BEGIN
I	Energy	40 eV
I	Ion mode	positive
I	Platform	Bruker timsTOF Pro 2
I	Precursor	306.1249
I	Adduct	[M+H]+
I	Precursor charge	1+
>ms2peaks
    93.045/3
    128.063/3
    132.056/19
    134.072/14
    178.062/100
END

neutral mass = 305.1164
formula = C18H15N3O2
smiles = Cn1cnc2cc(C(=O)OC(C#C)Cc3ccccc3)cnc21
